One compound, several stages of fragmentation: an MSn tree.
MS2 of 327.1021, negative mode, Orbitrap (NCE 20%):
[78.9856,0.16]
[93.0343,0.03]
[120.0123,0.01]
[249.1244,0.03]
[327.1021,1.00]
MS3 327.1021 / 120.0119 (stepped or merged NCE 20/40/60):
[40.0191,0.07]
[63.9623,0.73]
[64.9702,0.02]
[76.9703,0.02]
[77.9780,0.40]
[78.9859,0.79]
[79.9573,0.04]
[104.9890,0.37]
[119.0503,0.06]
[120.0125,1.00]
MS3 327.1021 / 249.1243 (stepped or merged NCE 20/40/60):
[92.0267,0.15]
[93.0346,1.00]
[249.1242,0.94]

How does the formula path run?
C14H19N2O5S-, minus C11H13NO3 gives C3H6NO2S-
C14H19N2O5S-, minus CH2O2S gives C13H17N2O3-
Q: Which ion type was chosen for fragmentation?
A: [M-H]-
Q: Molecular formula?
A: C14H20N2O5S
Q: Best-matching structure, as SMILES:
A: CS(=O)(=O)N1CCN(CCOc2cccc(C(=O)O)c2)CC1
